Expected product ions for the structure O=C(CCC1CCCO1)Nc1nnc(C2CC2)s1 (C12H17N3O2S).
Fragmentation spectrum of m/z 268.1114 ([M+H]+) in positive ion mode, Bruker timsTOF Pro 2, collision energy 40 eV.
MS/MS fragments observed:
        mz  Abundance
   68.0495          2
   71.0488          3
   75.0011         22
   79.0542         17
   81.0337          9
   81.0699         35
   83.0496          4
   85.0285         68
   85.0645          2
  100.0215         14
  109.0649          8
  125.0169         12
  127.0758         31
  142.0439        100
  168.0231          7
Ion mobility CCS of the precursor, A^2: 159.2
